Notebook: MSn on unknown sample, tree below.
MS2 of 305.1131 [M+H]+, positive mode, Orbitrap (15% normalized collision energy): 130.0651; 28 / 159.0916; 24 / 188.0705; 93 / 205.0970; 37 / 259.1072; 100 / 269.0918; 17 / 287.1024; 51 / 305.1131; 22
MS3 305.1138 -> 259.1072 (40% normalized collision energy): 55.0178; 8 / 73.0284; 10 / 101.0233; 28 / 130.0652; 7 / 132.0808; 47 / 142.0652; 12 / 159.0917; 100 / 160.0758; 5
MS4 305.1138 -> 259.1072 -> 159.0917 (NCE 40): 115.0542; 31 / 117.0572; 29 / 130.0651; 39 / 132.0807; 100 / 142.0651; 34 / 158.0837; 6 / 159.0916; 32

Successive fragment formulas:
C15H17N2O5+ -(CH2O2)-> C14H15N2O3+ -(C4H4O3)-> C10H11N2+
Formula: C15H16N2O5
Np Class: Amino acids and Peptides > Small peptides
Smiles: O=C(O)CCC(=O)NC(Cc1c[nH]c2ccccc12)C(=O)O
Name: N-(3-carboxypropanoyl)tryptophan
